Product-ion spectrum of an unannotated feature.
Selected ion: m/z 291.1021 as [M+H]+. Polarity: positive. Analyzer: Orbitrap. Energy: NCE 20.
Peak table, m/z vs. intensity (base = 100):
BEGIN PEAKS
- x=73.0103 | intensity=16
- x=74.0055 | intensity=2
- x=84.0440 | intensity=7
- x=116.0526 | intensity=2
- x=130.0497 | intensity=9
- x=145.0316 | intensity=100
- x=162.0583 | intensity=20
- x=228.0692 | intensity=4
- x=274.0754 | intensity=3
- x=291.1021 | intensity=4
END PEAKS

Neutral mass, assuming [M+H]+: 291.1021 - 1.0073 = 290.0948 Da.
Got 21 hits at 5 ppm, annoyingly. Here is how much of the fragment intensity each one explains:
C9H12F2N6O3 +3.2 ppm, 88%
C7H14F4N6S +3.9 ppm, 32%
C11H18N2O5S +4.1 ppm, 100%
C9H15FN6O2S -4.5 ppm, 90%
C9H20F2N2O2S2 +4.8 ppm, 35%
m/z 130.0497 unexplained by C9H15FN6O2S; explained by C11H18N2O5S as C5H8NO3+.
In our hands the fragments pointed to C11H18N2O5S: +4.1 ppm, RDBE 4.
Breaking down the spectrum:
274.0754 C11H16NO5S+, loss of ammonia (H3N)
228.0692 C10H14NO3S+, loss of CH5NO2
162.0583 C6H12NO2S+, loss of pyroglutamic acid (C5H7NO3)
145.0316 C6H9O2S+, loss of C5H10N2O3
130.0497 C5H8NO3+, loss of C6H11NO2S
84.0440 C4H6NO+, loss of C7H13NO4S
73.0103 C3H5S+, loss of C8H14N2O5
These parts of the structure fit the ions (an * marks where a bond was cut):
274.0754 *C(CCC(=O)NC(CSCC=C)C(=O)O)C(=O)O
162.0583 *NC(CSCC=C)C(=O)O
145.0316 *C(CSCC=C)C(=O)O
130.0497 *C(=O)CCC(N)C(=O)O
The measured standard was gamma-Glutamyl-S-allylcysteine (C11H18N2O5S), SMILES C=CCSCC(NC(=O)CCC(N)C(=O)O)C(=O)O.
To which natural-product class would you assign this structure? Amino acids and Peptides / Small peptides
Which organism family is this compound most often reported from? Amaryllidaceae
